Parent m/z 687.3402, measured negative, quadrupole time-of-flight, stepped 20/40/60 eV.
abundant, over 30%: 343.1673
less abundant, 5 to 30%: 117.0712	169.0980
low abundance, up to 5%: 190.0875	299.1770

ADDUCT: [2M-H]-
FORMULA: C19H24N2O4
FRAGMENTS: 343.1673 C19H23N2O4-, 190.0875 C11H12NO2-, 169.0980 C8H13N2O2-, 117.0712 C9H9-
SMILES: O=C(O)C1CN(C(=O)CN2CCCCCC2=O)CC1c1ccccc1
